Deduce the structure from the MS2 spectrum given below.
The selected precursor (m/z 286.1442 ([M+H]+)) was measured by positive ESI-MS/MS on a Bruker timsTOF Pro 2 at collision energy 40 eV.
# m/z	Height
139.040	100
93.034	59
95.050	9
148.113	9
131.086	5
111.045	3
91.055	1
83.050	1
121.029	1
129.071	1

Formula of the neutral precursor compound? C17H19NO3
Annotation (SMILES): CC(c1ccc(C(=O)O)o1)N1CCC(c2ccccc2)C1
